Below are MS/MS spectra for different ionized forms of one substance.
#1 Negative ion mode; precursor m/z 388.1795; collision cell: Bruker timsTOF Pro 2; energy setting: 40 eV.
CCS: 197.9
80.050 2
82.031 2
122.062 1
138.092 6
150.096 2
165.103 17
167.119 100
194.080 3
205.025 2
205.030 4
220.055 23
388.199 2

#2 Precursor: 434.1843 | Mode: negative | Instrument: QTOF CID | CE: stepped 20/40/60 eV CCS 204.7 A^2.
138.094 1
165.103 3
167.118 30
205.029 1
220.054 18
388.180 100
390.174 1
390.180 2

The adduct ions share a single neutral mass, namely 389.1868 from 388.1795 as [M-H]-; 389.1861 from 434.1843 as [M+HCOO]-.
FORMULA: C21H28ClN3O2
FRAGMENTS: from the [M-H]- precursor, 220.055 C12H11ClNO-; 167.119 C9H15N2O-; 165.103 C9H13N2O-; 138.092 C8H12NO-
SMILES: CC1CC1C(NC(=O)N1CCCCC1C1CNC(=O)C1)c1ccc(Cl)cc1
